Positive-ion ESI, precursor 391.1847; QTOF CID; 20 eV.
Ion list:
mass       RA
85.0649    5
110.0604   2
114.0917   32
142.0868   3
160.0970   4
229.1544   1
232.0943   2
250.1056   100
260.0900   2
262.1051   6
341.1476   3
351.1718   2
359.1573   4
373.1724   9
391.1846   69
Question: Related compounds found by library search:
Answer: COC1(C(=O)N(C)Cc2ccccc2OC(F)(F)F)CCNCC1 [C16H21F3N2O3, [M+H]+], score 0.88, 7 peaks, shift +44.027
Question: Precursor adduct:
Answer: [M+H]+
Question: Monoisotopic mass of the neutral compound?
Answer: 390.1766
Question: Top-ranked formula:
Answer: C18H25F3N2O4
Question: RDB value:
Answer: 6
Question: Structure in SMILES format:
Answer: COC1(C(=O)N(C)CC(O)COc2ccc(C(F)(F)F)cc2)CCNCC1
